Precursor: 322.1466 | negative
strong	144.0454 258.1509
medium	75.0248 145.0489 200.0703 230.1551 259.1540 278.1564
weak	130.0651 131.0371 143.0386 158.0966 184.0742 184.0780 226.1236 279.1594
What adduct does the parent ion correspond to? [M-H]-
Monoisotopic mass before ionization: 323.1533
Formulas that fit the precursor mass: C14H23F2NO5 (-1.7 ppm), C17H22FNO4 (+1.8 ppm), C15H19F2N5O (-5.8 ppm); 31 CHNOPSFCl formulas within 10 ppm
What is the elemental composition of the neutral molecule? C17H22FNO4
Candidate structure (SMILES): CCCC1(COC)CCCN1C(=O)c1ccc(C(=O)O)cc1F
Which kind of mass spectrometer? Bruker timsTOF Pro 2
CE: 40 eV
Collision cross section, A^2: 185.3
